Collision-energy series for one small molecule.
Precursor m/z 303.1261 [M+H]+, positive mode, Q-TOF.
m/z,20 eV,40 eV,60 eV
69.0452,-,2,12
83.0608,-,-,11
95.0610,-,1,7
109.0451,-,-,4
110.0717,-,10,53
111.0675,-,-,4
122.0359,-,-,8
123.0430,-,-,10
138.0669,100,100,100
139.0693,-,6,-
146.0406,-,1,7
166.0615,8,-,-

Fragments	110.0717 C5H8N3+; 83.0608 C4H7N2+; 69.0452 C3H5N2+
Formula	C15H15FN4O2
Smiles	c12c(F)cccc1CCN2C(=O)C(=O)Nc1cc(C)n(C)n1
